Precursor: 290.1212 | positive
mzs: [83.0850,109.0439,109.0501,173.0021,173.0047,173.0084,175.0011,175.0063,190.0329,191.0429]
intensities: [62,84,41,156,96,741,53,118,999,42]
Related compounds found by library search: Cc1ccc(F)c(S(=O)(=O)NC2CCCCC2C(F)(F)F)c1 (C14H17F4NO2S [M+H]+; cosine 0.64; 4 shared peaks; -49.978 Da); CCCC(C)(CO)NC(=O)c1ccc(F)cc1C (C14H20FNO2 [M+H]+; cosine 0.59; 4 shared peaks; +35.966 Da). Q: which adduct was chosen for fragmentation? [M+H]+. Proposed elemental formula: C13H20FNO3S. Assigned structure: Cc1cccc(S(=O)(=O)NC(CO)C(C)(C)C)c1F. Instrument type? Bruker timsTOF Pro 2. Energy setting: 20 eV. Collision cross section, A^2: 158.3.
